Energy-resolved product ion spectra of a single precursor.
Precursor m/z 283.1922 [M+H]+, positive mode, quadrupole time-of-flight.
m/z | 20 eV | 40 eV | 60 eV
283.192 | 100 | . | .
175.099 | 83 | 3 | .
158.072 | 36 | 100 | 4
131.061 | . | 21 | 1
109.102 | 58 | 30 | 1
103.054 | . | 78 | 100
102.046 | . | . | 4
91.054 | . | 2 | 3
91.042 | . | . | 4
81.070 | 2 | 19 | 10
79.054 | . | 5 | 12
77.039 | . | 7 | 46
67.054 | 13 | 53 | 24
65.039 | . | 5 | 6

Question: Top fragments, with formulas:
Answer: 175.099 C9H11N4+; 158.072 C9H8N3+; 109.102 C8H13+; 81.070 C6H9+; 79.054 C6H7+; 77.039 C6H5+; 67.054 C5H7+
Question: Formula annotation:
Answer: C17H22N4
Question: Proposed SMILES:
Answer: c1ccccc1-n1cnc(CNC2CCC3(CC2)CC3)n1
